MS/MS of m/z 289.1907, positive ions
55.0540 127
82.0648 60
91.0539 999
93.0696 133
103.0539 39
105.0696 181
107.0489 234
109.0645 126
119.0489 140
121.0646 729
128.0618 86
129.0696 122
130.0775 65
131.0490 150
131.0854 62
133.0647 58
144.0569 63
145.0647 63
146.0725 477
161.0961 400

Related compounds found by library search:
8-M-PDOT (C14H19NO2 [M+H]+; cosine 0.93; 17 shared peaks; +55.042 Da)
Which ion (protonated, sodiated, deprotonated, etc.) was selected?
[M+H]+
What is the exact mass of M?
288.1838
Which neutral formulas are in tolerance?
C7H22F2N8O2 (+0.2 ppm), C17H24N2O2 (-1.2 ppm), C12H25ClN6 (+1.7 ppm), C12H24F4N2O (+3.3 ppm), C10H21FN8O (+4.1 ppm); 6 CHNOPSFCl formulas within 5 ppm
Determine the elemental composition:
C17H24N2O2
Give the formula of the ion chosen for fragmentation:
C17H25N2O2+
Major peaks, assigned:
161.0961 C11H13O+; 146.0725 C10H10O+; 121.0646 C8H9O+; 107.0489 C7H7O+; 91.0539 C7H7+
Which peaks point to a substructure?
91.0539 = benzyl/tropylium
Propose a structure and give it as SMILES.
COc1ccccc1C1CCCN1CC(=O)NCC1CC1
MS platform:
Orbitrap ID-X
Energy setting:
60% (normalized)
